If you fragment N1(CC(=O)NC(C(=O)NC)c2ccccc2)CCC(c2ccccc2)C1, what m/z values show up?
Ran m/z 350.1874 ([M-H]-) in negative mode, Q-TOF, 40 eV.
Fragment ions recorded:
294.170 47
294.167 41
293.165 64 C19H21N2O-
187.087 49 C11H11N2O-
163.088 999 C9H11N2O-
148.076 170 C9H10NO-
132.044 138 C8H6NO-
117.071 31 C9H9-
105.073 202 C8H9-
104.053 57
77.040 84 C6H5-
CCS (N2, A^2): 191.3
